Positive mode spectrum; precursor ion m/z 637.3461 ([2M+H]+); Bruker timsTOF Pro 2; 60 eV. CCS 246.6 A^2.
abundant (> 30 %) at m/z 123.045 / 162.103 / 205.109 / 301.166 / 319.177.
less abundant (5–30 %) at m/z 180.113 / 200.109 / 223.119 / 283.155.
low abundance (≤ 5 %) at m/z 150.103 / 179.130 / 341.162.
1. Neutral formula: C16H22N4O3
2. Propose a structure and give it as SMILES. Cc1cc(C(=O)NCC2CC(c3nncn3C)CC2O)oc1C
